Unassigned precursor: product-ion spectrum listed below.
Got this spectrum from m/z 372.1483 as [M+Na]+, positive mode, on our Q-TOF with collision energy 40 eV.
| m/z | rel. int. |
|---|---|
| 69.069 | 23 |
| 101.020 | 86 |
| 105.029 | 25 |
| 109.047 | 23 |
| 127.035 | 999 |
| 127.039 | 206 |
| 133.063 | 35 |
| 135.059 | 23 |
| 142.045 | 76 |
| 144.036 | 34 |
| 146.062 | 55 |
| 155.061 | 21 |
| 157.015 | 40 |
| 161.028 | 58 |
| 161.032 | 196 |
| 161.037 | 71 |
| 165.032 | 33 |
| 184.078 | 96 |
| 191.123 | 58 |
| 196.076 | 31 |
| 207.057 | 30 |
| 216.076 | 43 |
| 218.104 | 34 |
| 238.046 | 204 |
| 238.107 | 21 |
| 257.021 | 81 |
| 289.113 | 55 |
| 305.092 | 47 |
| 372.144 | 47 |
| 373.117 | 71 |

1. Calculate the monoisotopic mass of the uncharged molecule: 349.1602
2. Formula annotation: C18H21F2N3O2
3. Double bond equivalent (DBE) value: 9
4. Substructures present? urea; benzene ring; aryl fluoride
5. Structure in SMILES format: C1CCCC1N(Cc1cc(F)ccc1F)C(=O)NCc1cc(C)on1
